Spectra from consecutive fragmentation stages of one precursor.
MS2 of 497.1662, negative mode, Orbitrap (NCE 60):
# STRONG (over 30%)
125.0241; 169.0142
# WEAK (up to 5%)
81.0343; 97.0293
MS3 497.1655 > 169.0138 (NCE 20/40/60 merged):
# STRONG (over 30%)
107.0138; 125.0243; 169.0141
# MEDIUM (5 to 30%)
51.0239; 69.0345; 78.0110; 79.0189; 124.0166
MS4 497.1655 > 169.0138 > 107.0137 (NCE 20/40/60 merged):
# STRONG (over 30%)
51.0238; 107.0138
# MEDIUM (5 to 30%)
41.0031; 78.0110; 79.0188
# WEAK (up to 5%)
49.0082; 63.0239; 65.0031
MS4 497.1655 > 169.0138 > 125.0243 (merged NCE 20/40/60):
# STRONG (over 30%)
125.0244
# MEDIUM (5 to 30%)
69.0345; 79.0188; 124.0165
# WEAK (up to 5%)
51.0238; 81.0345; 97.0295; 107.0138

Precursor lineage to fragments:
C23H29O12- -(C16H24O7)-> C7H5O5- -(CH2O3)-> C6H3O2-
C23H29O12- -(C16H24O7)-> C7H5O5- -(CO2)-> C6H5O3-
1. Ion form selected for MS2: [M-H]-
2. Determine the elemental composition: C23H30O12
3. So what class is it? Saccharolipids
4. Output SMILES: C1=C(C(=O)OCC2OC(Oc3c(O)cc(C(=O)O)cc3O)C(O)C(O)C2O)CCC(C(C)(C)O)C1
